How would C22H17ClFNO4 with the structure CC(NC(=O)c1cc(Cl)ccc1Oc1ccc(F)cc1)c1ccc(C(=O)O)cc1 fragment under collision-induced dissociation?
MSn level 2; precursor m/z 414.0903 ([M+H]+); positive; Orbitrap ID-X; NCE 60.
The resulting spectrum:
79.054 = 16 <C6H7+>,
95.049 = 5 <C6H7O+>,
103.054 = 17 <C8H7+>,
105.070 = 85 <C8H9+>,
131.049 = 24 <C9H7O+>,
149.060 = 26 <C9H9O2+>,
157.045 = 5 <C11H6F+>,
186.047 = 4,
213.036 = 2 <C13H6FO2+>,
214.043 = 16,
249.011 = 100 <C13H7ClFO2+>
